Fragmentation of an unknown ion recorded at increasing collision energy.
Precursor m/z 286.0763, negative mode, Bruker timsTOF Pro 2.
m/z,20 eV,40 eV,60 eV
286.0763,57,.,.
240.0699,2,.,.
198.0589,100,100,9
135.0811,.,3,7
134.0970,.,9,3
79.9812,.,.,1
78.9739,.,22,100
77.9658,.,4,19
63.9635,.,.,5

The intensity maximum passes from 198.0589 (C9H12NO2S-) at low energy to 78.9739 (HNO2S-) at high energy.
Q: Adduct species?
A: [M-H]-
Q: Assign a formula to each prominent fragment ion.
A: 198.0589 C9H12NO2S-; 78.9739 HNO2S-; 77.9658 NO2S-
Q: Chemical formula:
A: C12H17NO5S
Q: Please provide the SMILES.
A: Cc1cc(C)c(S(=O)(=O)NCC(O)C(=O)O)c(C)c1
